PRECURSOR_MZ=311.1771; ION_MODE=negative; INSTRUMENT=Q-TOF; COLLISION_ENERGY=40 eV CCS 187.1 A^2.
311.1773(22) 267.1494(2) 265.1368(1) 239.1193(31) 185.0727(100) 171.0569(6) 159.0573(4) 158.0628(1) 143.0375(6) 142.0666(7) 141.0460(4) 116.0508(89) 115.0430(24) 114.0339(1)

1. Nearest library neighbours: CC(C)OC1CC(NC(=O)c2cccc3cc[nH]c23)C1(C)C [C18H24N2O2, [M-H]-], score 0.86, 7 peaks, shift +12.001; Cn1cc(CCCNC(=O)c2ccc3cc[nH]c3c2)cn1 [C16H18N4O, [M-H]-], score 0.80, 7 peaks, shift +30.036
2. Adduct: [M-H]-
3. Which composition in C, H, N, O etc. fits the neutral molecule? C19H24N2O2
4. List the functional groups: amide, benzene ring, indole
5. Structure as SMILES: C1CCC2(C1)C(NC(=O)c1ccc3cc[nH]c3c1)CC2OCC
